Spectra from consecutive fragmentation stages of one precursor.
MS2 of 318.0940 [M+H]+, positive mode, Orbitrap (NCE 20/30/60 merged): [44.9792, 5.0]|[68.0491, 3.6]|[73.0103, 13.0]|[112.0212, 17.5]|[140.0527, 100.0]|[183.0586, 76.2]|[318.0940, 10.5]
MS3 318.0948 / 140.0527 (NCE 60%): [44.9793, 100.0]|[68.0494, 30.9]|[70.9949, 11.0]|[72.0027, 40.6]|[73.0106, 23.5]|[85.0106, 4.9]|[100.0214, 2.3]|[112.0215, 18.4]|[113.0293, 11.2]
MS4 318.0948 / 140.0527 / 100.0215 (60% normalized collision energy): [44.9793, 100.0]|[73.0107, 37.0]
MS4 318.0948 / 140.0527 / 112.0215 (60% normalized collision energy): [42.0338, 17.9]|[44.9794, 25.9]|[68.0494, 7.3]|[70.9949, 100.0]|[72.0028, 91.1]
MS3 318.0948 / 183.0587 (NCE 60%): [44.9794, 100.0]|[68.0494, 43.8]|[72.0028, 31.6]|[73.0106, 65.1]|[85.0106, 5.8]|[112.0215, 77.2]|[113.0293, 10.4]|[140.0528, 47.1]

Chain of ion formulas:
C12H20N3O3S2+, minus C5H10N2O3S gives C7H10NS+, minus C3H4 gives C4H6NS+
C12H20N3O3S2+, minus C5H10N2O3S gives C7H10NS+, minus C2H4 gives C5H6NS+
C12H20N3O3S2+, minus C4H9NO2S gives C8H11N2OS+
Question: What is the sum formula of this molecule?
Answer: C12H19N3O3S2
Question: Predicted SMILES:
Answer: CCC(NC(=O)N1CCS(=O)(=O)CC1)c1nc(C)cs1
Question: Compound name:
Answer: N-[1-(4-methyl-1,3-thiazol-2-yl)propyl]-1,1-dioxo-1lambda6-thiomorpholine-4-carboxamide
